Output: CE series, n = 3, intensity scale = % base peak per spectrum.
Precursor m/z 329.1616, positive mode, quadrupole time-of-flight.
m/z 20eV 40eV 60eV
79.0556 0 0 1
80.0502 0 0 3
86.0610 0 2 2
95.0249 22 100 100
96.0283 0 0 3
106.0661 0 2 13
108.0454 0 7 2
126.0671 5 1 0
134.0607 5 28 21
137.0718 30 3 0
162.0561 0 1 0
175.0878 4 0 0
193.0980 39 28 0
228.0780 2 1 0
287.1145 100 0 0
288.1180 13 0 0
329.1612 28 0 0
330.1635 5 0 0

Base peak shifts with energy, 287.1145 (C14H15N4O3+) first, then 95.0249 (C4H3N2O+) at the top of the ramp.
{"adduct": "[M+H]+", "fragments": "287.1145 C14H15N4O3+; 193.0980 C10H13N2O2+; 137.0718 C7H9N2O+; 134.0607 C8H8NO+; 106.0661 C7H8N+; 95.0249 C4H3N2O+", "formula": "C17H20N4O3", "smiles": "CNC(=O)C1CN(C(=O)c2ccnn2C(C)C)c2ccccc2O1", "name": "N-methyl-4-[1-(propan-2-yl)-1H-pyrazole-5-carbonyl]-3,4-dihydro-2H-1,4-benzoxazine-2-carboxamide"}
